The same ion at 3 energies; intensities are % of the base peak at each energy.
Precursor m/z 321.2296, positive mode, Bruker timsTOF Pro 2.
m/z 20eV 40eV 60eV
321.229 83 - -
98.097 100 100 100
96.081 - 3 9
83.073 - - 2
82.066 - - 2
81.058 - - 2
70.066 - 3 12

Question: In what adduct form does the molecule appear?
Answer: [M+H]+
Question: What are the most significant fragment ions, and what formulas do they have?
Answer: 98.097 C6H12N+, 70.066 C4H8N+
Question: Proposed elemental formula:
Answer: C17H28N4O2
Question: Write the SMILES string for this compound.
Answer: CC(C)c1cc(C(=O)N2CCN(C3CCCN(C)C3)CC2)no1
Question: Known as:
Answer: 1-(1-methylpiperidin-3-yl)-4-[5-(propan-2-yl)-1,2-oxazole-3-carbonyl]piperazine
